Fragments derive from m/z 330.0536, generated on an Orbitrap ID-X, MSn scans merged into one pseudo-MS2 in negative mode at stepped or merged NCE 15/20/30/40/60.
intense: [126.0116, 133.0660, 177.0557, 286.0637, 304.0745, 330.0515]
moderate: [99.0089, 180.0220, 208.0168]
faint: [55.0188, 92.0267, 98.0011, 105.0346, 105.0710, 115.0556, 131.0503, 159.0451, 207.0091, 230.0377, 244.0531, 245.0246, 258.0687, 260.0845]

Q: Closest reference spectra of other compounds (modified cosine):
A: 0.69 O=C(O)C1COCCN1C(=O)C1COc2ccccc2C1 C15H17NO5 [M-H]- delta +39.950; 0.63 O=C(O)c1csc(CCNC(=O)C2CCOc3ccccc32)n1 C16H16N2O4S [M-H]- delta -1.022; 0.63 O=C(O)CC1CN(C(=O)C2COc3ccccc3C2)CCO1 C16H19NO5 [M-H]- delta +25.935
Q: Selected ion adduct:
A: [M-H]-
Q: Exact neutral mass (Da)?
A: 331.0611
Q: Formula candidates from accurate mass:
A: C17H14ClNO4 (-0.8 ppm), C9H14N7O3PS (-2.3 ppm), C10H16ClF6NS (+3.8 ppm), C10H11ClFN7O3 (+3.9 ppm), C10H11ClF5N5 (-4.3 ppm); 42 CHNOPSFCl formulas within 5 ppm
Q: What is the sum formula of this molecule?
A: C17H14ClNO4
Q: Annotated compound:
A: 2-chloro-5-(1,3-dioxo-1,3,3a,4,7,7a-hexahydro-2H-4,7-ethanoisoindol-2-yl)benzoic acid
Q: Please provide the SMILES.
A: O=C(O)c1cc(N2C(=O)C3C4C=CC(CC4)C3C2=O)ccc1Cl
